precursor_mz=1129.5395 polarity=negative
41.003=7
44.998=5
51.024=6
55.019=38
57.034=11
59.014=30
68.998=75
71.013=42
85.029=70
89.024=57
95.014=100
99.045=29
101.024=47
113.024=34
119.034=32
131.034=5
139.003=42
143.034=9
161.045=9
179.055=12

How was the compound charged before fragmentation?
[M-H]-
Which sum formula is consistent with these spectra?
C55H86O24
Q: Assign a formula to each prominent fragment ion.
101.024 C4H5O3-; 95.014 C5H3O2-; 89.024 C3H5O3-; 85.029 C4H5O2-; 68.998 C3HO2-
Any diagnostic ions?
113.024 = hexuronic-acid or hexose ring fragment; 59.014 = acetate or sugar cross-ring ion
NP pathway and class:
Terpenoids / Triterpenoids
Give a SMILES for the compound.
CC=C(C)C(=O)OC1C(O)C2(COC(C)=O)C(O)CC3(C)C(=CCC4C5(C)CCC(OC6OC(C(=O)O)C(OC7OC(CO)C(O)C(O)C7O)C(O)C6OC6OC(CO)C(O)C(O)C6O)C(C)(CO)C5CCC43C)C2CC1(C)C
Producer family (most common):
Sapindaceae
MS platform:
Orbitrap ID-X, MSn scans merged into one pseudo-MS2
Which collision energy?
merged NCE 20/30/40/60
